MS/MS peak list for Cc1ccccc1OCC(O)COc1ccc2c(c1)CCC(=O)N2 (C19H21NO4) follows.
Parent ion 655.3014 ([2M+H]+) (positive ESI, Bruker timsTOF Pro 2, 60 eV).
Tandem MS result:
202.087 | 100% = C12H12NO2+; 147.082 | 93% = C10H11O+; 162.056 | 73% = C9H8NO2+; 328.155 | 67% = C19H22NO4+; 176.071 | 46% = C10H10NO2+; 121.066 | 44% = C8H9O+; 174.092 | 36% = C11H12NO+; 164.071 | 36% = C9H10NO2+; 109.066 | 35% = C7H9O+; 148.077 | 23% = C9H10NO+; 220.098 | 23% = C12H14NO3+; 160.076 | 19% = C10H10NO+; 119.086 | 17% = C9H11+; 91.056 | 10% = C7H7+; 204.105 | 6% = C12H14NO2+; 122.061 | 6% = C7H8NO+
CCS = 287.9
